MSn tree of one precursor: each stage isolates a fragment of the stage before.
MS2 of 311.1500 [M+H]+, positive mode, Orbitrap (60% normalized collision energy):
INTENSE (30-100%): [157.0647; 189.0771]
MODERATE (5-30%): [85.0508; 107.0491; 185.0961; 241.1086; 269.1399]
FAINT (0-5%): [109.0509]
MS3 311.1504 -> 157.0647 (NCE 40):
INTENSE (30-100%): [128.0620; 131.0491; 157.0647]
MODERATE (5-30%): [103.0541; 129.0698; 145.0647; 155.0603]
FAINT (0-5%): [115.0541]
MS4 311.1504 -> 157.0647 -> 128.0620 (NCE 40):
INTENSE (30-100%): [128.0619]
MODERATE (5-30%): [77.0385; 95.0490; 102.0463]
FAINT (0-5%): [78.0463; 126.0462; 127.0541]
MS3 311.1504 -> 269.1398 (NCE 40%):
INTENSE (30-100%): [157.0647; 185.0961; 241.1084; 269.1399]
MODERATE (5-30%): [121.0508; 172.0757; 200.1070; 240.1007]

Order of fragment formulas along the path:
C17H19N4O2+ -(C6H10N4O)-> C11H9O+ -(CHO)-> C10H8+
C17H19N4O2+ -(C2H2O)-> C15H17N4O+
Elemental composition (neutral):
C17H18N4O2
Output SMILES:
CCOc1ccc(C2C3=C(CCCC3=O)Nc3ncnn32)cc1
Which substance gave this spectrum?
9-(4-ethoxyphenyl)-5,6,7,9-tetrahydro[1,2,4]triazolo[5,1-b]quinazolin-8(4H)-one
